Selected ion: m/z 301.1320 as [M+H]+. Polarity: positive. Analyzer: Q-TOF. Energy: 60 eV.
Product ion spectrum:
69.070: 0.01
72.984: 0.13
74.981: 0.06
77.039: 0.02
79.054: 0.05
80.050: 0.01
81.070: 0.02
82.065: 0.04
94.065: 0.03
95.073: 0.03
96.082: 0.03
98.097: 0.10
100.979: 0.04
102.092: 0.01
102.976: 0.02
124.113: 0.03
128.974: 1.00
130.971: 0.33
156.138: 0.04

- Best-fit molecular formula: C14H21ClN2O3
- Which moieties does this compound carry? amide, methoxy, tertiary amine, piperidine, furan, aryl chloride
- Write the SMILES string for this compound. COCCN1CCC(CNC(=O)c2ccc(Cl)o2)CC1
